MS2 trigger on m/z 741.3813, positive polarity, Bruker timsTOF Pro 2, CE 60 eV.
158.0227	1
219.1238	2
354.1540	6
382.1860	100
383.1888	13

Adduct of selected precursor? [2M+Na]+. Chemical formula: C18H25N5O3. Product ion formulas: 382.1860 C18H25N5NaO3+; 354.1540 C16H21N5NaO3+. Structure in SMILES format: CCOc1nc(C)ccc1C(=O)N(C)CC1OCCC1c1nc(C)n[nH]1.
